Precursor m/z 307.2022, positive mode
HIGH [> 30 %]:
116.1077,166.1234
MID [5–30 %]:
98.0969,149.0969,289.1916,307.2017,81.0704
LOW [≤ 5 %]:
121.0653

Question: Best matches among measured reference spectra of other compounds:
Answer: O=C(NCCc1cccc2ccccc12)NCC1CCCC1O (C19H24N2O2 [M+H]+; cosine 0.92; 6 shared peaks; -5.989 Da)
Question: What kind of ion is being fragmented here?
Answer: [M+H]+
Question: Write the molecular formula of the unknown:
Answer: C17H26N2O3
Question: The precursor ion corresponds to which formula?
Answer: C17H27N2O3+
Question: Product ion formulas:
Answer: 166.1234 C10H16NO+; 116.1077 C6H14NO+; 98.0969 C6H12N+
Question: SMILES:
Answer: COc1cccc(CC(C)NC(=O)NCC2CCCC2O)c1
Question: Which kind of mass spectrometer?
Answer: Bruker timsTOF Pro 2
Question: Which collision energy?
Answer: 20 eV
Question: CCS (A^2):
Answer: 168.5
